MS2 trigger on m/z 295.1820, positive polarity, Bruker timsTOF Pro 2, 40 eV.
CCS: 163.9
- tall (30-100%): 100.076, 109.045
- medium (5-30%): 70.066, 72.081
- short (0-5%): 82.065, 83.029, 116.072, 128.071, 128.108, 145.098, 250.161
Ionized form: [M+H]+. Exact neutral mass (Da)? 294.1744. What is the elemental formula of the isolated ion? C16H24FN2O2+. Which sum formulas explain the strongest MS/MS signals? 145.098 C6H13N2O2+, 109.045 C7H6F+, 100.076 C5H10NO+, 72.081 C4H10N+, 70.066 C4H8N+. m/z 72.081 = C4H10N+. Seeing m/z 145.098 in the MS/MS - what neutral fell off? C10H11F. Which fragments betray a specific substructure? 109.045 = fluorobenzyl, 100.076 = methylene-morpholinium. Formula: C16H23FN2O2. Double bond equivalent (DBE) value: 6. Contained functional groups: amide; tertiary amine; benzene ring; morpholine; aryl fluoride. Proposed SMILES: Fc1cccc(CCC(C)N2CC(C)OC(C(N)=O)C2)c1.
